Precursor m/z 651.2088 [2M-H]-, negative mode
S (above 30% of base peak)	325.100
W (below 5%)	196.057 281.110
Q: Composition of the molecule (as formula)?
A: C15H16F2N2O4
Q: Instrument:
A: Bruker timsTOF Pro 2
Q: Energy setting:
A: 20 eV
Q: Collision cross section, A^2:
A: 239.7
